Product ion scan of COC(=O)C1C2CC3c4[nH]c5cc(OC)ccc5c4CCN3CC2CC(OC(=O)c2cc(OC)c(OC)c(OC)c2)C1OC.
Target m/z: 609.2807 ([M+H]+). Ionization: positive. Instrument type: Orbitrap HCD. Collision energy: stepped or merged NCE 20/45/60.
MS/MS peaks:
# S above 30% of base peak
174.091 / 195.065
# M 5-30%
131.073 / 139.075 / 143.072 / 152.046 / 159.067 / 160.075 / 167.070 / 192.102 / 236.128 / 397.212 / 609.280
# W below 5%
144.080 / 154.052 / 188.107 / 200.107 / 224.128 / 286.095 / 365.185
